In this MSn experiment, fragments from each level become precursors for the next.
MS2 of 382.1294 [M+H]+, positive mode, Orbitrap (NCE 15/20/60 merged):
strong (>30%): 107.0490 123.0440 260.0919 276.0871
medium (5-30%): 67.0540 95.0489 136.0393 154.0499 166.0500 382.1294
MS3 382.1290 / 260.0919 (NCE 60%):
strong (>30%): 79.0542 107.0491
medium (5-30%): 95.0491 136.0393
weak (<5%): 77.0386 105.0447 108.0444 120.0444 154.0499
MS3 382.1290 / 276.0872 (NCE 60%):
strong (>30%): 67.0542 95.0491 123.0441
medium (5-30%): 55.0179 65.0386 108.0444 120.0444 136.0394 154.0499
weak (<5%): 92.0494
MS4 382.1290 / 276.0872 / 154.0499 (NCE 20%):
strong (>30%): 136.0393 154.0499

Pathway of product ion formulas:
C21H20NO6+, minus C7H6O2 gives C14H14NO4+
C21H20NO6+, minus C7H6O gives C14H14NO5+, minus C7H6O2 gives C7H8NO3+
{"formula": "C21H19NO6", "smiles": "OC(=O)c1cc(N(Cc2ccccc2O)Cc2cc(O)ccc2O)ccc1O", "name": "Lavendustin A"}
